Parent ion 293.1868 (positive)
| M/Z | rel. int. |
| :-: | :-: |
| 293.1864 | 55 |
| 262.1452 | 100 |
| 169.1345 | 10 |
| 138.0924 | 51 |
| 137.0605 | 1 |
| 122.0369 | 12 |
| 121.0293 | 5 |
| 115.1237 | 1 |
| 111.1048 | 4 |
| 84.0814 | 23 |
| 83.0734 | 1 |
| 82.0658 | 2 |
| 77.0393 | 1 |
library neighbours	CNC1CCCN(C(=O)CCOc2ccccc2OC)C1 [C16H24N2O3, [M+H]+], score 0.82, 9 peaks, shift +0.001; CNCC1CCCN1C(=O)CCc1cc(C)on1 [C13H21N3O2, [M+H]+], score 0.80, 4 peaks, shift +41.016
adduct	[M+H]+
formula	C16H24N2O3
smiles	CNCC1CCCN1C(=O)CCOc1ccccc1OC
instrument	Bruker timsTOF Pro 2
collision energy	20/40/60 eV combined
ccs	161.8
